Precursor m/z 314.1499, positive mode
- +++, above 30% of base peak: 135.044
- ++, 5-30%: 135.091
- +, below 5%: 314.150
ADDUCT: [M+H]+
CANDIDATE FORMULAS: C17H19N3O3 (-0.1 ppm), C10H19N9OS (-2.2 ppm), C11H20N7O2P (+3.2 ppm), C12H28ClN3S2 (+4.2 ppm); 17 CHNOPSFCl formulas within 5 ppm
FORMULA: C17H19N3O3
PRECURSOR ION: C17H20N3O3+
DIAGNOSTIC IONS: 135.044 = methylenedioxybenzyl or methoxybenzoyl
SMILES: Cc1nc2c([nH]1)CC(C(=O)NCc1ccc3c(c1)OCO3)CC2
INSTRUMENT: Orbitrap ID-X
COLLISION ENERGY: 45% (normalized)
